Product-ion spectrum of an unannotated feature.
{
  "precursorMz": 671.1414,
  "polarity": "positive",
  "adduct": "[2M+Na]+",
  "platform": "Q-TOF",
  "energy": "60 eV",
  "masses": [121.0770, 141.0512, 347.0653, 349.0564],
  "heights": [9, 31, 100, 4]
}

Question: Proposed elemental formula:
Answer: C12H15F3N2O3S
Question: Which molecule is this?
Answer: N-{2-[4-methyl-3-(trifluoromethyl)benzenesulfonamido]ethyl}acetamide
Question: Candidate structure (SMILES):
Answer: FC(F)(F)c1cc(S(=O)(=O)NCCNC(C)=O)ccc1C
